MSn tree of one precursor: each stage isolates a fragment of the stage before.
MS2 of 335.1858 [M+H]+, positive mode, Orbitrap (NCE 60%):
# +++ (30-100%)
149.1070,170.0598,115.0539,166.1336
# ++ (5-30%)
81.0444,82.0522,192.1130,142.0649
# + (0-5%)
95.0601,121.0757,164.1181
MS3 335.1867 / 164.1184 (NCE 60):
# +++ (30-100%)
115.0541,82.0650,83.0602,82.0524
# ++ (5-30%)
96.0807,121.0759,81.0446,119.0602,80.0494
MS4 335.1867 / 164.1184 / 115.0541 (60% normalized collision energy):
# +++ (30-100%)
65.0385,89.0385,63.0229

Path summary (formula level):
C20H23N4O+, minus C11H9NO gives C9H14N3+, minus H7N3 gives C9H7+
{"formula": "C20H22N4O", "smiles": "c1cccc(-c2ccc(C(=O)N3CCC(Cc4ncc[nH]4)CC3)[nH]2)c1"}
